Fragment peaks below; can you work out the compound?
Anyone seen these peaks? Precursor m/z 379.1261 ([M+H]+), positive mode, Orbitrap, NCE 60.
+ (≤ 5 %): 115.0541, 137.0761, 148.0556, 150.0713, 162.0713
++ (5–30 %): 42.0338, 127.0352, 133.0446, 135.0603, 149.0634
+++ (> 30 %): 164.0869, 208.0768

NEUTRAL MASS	378.1191
FORMULA	C19H17F3N2O3
RDBE	11
SMILES	COC(=O)N1CCc2ccc(F)cc2C1C(=O)NCc1c(F)cccc1F
